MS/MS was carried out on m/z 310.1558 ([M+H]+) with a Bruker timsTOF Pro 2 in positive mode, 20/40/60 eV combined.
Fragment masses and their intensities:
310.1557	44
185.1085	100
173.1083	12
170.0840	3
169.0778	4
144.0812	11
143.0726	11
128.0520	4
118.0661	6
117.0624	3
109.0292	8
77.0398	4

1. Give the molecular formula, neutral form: C18H19N3O2
2. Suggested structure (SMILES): Cc1ccc(C(=O)NCc2c(C)nn(-c3ccccc3)c2C)o1
